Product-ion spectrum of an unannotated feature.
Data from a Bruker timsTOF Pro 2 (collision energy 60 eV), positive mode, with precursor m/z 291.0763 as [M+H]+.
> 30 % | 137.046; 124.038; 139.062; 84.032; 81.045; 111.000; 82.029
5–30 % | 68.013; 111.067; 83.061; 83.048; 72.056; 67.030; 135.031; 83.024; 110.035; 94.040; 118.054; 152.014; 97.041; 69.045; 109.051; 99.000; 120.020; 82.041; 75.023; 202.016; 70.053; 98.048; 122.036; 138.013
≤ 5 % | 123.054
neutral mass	290.0683
precursor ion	C12H12ClN6O+
formula	C12H11ClN6O
smiles	CNc1n[nH]c(N)c1-c1nc(-c2cccc(Cl)c2)no1
